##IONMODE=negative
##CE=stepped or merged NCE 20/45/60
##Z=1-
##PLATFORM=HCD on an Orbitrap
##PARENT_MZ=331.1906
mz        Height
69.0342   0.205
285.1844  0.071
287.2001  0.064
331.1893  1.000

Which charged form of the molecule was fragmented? [M-H]-. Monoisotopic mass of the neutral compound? 332.1988. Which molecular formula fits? C20H28O4. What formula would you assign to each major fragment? 287.2001 C19H27O2-; 285.1844 C19H25O2-; 69.0342 C4H5O-. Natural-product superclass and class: Terpenoids / Diterpenoids / Colensane and Clerodane diterpenoids. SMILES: CC1CC(O)C2(C)C(C(=O)O)=CCCC2C1(C)CCc1ccoc1. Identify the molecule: 5-[2-(FURAN-3-YL)ETHYL]-8-HYDROXY-5,6,8A-TRIMETHYL-3,4,4A,6,7,8-HEXAHYDRONAPHTHALENE-1-CARBOXYLIC ACID. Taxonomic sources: Duranta erecta, Dodonaea viscosa.
